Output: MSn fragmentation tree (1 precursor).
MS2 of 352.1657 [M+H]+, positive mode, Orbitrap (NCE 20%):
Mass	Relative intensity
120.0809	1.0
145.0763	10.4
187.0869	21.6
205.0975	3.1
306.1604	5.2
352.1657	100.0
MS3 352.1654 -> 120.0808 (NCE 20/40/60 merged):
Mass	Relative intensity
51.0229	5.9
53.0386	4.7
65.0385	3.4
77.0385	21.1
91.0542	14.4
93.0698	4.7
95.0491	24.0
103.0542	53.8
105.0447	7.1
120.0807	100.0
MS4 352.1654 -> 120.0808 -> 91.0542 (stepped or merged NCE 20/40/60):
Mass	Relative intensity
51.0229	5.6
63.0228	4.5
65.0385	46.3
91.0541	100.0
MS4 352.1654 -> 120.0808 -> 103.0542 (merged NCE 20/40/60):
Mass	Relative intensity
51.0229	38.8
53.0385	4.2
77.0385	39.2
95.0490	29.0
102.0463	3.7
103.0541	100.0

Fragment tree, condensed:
C20H22N3O3+ -(C12H12N2O3)-> C8H10N+ -(CH3N)-> C7H7+
C20H22N3O3+ -(C12H12N2O3)-> C8H10N+ -(H3N)-> C8H7+
Which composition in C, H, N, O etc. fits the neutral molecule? C20H21N3O3
Best-matching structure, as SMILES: Cn1cnc2cc(CCC(=O)NC(Cc3ccccc3)C(=O)O)ccc21
